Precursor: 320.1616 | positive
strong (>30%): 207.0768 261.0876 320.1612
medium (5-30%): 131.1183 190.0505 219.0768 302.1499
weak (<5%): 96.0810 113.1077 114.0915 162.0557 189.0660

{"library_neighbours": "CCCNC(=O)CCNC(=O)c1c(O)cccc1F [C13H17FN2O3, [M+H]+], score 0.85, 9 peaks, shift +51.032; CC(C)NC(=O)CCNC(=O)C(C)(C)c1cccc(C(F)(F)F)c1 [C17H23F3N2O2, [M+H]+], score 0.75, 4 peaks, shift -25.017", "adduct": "[M+H]+", "candidate_formulas": "C9H18F5N7 (-0.2 ppm), C16H21N3O4 (+3.5 ppm), C10H23F2N3O6 (-3.7 ppm), C16H24ClF2NO (+9.0 ppm), C21H21NO2 (-9.1 ppm); 32 CHNOPSFCl formulas within 10 ppm", "formula": "C16H21N3O4", "fragments": "302.1499 C16H20N3O3+, 261.0876 C13H13N2O4+, 219.0768 C11H11N2O3+, 207.0768 C10H11N2O3+, 190.0505 C10H8NO3+, 162.0557 C9H8NO2+, 131.1183 C6H15N2O+, 114.0915 C6H12NO+", "smiles": "CCCNC(=O)CCNC(=O)Cc1nc(-c2ccco2)oc1C", "instrument": "Bruker timsTOF Pro 2", "collision_energy": "20 eV", "ccs": "173.3"}
